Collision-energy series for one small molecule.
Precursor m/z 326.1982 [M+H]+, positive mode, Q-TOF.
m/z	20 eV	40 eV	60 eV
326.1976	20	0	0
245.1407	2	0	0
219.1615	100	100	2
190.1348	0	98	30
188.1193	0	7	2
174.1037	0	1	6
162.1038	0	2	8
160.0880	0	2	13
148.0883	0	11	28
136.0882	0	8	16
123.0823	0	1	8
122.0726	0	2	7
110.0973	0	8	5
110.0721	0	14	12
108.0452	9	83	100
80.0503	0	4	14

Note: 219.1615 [C12H19N4+] is the top peak at low CE, replaced by 108.0452 [C6H6NO+] once the energy is high.
{"formula": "C18H23N5O", "smiles": "Cc1c[nH]cc1C(=O)N1CC(c2nc(C3CC3)n[nH]2)C(C2CC2)C1"}
